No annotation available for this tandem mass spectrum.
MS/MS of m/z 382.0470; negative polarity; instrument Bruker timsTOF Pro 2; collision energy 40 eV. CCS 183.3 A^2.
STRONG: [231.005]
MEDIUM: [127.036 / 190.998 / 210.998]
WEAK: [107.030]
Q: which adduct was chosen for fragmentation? [M-H]-. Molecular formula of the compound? C16H12F3N3O3S. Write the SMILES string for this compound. Cc1ccc(F)cc1-c1nnc(NS(=O)(=O)c2cccc(C(F)F)c2)o1.
